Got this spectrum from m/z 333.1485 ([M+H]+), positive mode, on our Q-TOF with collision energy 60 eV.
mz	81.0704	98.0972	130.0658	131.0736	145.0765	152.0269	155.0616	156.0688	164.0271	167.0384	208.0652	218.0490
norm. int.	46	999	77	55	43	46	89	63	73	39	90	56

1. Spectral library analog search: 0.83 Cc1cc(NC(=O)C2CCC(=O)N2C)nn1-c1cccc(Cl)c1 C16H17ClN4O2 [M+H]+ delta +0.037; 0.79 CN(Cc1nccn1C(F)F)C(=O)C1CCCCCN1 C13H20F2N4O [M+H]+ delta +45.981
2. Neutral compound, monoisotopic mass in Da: 332.1404
3. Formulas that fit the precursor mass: C17H21ClN4O (+2.5 ppm), C12H18F6N4 (-7.1 ppm), C17H26F2S2 (-9.6 ppm); 58 CHNOPSFCl formulas within 10 ppm
4. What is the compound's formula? C17H21ClN4O
5. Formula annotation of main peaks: 208.0652 C10H11ClN3+, 156.0688 C10H8N2+, 98.0972 C6H12N+
6. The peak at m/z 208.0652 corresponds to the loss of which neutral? C7H11NO
7. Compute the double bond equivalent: 9
8. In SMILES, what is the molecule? Cc1cc(NC(=O)C2CCCCCN2)nn1-c1cccc(Cl)c1
